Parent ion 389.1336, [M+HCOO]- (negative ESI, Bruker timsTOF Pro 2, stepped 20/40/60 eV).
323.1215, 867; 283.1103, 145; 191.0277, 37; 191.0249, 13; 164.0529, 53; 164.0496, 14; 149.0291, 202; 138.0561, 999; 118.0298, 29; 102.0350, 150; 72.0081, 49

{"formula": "C16H19F3N2O3", "smiles": "c1cc(C(NC(=O)NC2C=CC(CO)C2)C(F)(F)F)ccc1OC", "name": "3-[(1S,4R)-4-(hydroxymethyl)cyclopent-2-en-1-yl]-1-[2,2,2-trifluoro-1-(4-methoxyphenyl)ethyl]urea"}
